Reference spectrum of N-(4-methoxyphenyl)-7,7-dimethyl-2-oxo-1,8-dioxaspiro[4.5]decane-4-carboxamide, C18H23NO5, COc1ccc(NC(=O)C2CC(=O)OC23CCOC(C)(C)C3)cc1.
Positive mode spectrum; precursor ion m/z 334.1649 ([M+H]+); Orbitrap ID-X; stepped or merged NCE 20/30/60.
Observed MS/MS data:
strong (>30%): 79.054 81.070 107.085 121.101 122.060 124.076 149.096 167.107 276.123 316.155
medium (5-30%): 67.054 83.049 91.054 93.069 105.070 119.085 258.113 298.144 334.163
